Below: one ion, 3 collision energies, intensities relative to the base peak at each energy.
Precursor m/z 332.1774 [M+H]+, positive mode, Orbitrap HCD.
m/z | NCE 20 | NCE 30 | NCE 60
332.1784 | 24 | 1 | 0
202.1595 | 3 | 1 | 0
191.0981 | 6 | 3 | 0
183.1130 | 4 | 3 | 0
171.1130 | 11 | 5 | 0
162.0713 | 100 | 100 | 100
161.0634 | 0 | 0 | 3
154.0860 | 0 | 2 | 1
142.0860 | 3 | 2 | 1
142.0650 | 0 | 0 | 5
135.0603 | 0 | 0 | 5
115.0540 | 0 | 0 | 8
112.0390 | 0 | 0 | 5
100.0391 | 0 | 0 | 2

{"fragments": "171.1130 C8H15N2O2+, 162.0713 C10H9FN+", "formula": "C18H22FN3O2", "smiles": "CC(C)NC(=O)C1CC(=O)N(CCc2c[nH]c3ccc(F)cc23)C1"}
